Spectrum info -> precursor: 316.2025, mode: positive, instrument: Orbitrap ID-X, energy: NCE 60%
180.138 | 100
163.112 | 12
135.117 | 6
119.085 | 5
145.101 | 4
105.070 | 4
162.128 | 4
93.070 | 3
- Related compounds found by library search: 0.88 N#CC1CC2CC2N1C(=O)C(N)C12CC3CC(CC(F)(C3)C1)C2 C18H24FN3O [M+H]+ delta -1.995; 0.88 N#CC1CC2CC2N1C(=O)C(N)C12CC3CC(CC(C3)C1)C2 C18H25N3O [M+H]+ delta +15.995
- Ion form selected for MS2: [M+H]+
- Candidate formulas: C9H27FN7O2P (+1.4 ppm), C18H25N3O2 (+1.7 ppm), C8H23F2N9O2 (+3.0 ppm), C13H26ClN7 (+4.4 ppm); 12 CHNOPSFCl formulas within 5 ppm
- Which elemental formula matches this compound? C18H25N3O2
- Which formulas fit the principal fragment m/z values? 180.138 C11H18NO+, 163.112 C11H15O+, 162.128 C11H16N+, 145.101 C11H13+, 135.117 C10H15+, 119.085 C9H11+, 105.070 C8H9+
- What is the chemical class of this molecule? Amino acids, peptides, and analogues
- Which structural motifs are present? amide, alcohol, primary amine, nitrile, piperidine, pyrrolidine
- Output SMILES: N#CC1CC2CC2N1C(=O)C(N)C12CC3CC(CC(O)(C3)C1)C2
- Give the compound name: Saxagliptin
